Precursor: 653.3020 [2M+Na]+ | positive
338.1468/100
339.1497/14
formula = C15H20F3N3O
instrument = Bruker timsTOF Pro 2
collision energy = 20 eV
ccs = 258.4
